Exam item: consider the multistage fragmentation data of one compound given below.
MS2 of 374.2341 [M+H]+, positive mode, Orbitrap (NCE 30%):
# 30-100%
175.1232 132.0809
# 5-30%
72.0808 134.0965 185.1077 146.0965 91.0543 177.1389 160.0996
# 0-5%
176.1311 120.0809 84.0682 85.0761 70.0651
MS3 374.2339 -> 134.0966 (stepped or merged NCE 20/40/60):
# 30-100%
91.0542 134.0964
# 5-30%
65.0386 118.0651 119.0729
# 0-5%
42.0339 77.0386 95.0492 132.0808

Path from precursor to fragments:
C23H28N5+ -(C14H16N4)-> C9H12N+
Write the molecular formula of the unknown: C23H27N5
Chemotaxonomic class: Azoles / Pyrazoles
Structure, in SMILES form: Cc1nn(-c2ccccc2)c(C)c1C=NN1CCN(Cc2ccccc2)CC1
Compound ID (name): SANT-1
